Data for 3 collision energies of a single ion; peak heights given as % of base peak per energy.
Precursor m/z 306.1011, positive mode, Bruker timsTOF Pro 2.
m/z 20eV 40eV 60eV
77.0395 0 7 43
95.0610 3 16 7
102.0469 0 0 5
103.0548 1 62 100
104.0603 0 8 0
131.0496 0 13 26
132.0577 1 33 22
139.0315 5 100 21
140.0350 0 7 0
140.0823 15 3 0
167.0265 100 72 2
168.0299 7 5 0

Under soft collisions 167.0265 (C9H8ClO+) leads; under hard collisions 103.0548 (C8H7+) leads.
Q: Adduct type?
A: [M+H]+
Q: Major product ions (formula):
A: 167.0265 C9H8ClO+, 140.0823 C6H10N3O+, 139.0315 C8H8Cl+, 131.0496 C9H7O+, 103.0548 C8H7+, 95.0610 C5H7N2+, 77.0395 C6H5+
Q: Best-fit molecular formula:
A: C15H16ClN3O2
Q: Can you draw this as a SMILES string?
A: Cc1cnn(CC(=O)NC2CCOc3c(Cl)cccc32)c1
